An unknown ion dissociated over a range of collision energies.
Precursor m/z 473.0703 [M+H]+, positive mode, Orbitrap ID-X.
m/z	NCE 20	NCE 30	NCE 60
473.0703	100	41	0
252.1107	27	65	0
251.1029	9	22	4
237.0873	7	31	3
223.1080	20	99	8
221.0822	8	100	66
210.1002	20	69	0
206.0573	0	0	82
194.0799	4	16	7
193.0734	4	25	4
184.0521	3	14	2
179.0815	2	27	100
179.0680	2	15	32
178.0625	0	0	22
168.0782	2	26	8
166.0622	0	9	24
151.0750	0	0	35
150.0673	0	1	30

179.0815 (C9H11N2O2+) becomes the base peak at high energy, while 473.0703 (C22H22BrN2O5+) holds that role at low energy.
For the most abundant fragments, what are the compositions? 252.1107 C12H16N2O4+; 251.1029 C12H15N2O4+; 237.0873 C11H13N2O4+; 223.1080 C11H15N2O3+; 210.1002 C10H14N2O3+; 193.0734 C10H11NO3+; 184.0521 C12H8O2+; 179.0815 C9H11N2O2+
Determine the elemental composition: C22H21BrN2O5
What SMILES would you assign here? COc1cc(OC)c(OC)cc1C=NNC(=O)COc1ccc2ccccc2c1Br
